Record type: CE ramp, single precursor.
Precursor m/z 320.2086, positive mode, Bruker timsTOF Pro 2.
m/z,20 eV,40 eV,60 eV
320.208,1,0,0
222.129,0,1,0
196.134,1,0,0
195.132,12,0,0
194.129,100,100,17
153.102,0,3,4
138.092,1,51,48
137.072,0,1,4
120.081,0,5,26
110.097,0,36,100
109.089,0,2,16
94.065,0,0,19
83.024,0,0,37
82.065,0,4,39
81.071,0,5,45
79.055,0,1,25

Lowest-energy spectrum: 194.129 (C10H16N3O+) on top. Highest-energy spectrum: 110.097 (C7H12N+) on top.
1. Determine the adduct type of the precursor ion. [M+H]+
2. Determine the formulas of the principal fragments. 194.129 C10H16N3O+, 138.092 C8H12NO+, 110.097 C7H12N+, 109.089 C7H11N+, 83.024 C3H3N2O+, 82.065 C5H8N+, 81.071 C6H9+, 79.055 C6H7+
3. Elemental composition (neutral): C16H25N5O2
4. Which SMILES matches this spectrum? CC(C)(C)c1noc(C(C)N2CCC(c3nc(C)no3)CC2)n1
